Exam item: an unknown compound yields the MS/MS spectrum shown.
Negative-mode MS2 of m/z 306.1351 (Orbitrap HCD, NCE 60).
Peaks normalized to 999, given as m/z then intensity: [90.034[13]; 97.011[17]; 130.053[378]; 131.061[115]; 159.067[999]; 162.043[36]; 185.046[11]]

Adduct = [M-H]-
Formula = C17H17N5O
Smiles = Cc1cc(C)cc(NC(=O)Cc2nc(-c3ccccn3)n[nH]2)c1
Name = N~1~-(3,5-DIMETHYLPHENYL)-2-[3-(2-PYRIDYL)-1H-1,2,4-TRIAZOL-5-YL]ACETAMIDE
